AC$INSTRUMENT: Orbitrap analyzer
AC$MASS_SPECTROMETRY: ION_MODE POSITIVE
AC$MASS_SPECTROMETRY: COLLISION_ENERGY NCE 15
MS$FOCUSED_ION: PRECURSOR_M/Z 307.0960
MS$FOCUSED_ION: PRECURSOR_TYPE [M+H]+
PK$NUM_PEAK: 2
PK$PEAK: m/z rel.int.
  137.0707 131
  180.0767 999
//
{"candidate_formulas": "C14H15ClN4O2 (+1.2 ppm), C9H20F2N2O3S2 (+1.2 ppm), C12H16F6S (+3.4 ppm); 32 CHNOPSFCl formulas within 5 ppm", "formula": "C14H15ClN4O2", "precursor_ion": "C14H16ClN4O2+", "rdbe": "9", "groups": "urea, benzene ring, aryl chloride", "smiles": "O=C(NCCCn1ncccc1=O)Nc1ccc(Cl)cc1"}
